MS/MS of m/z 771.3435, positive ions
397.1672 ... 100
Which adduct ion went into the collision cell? [2M+Na]+
Predicted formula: C19H26N4O2S
Which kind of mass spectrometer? Bruker timsTOF Pro 2
CE: 20 eV
Collision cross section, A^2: 265.1
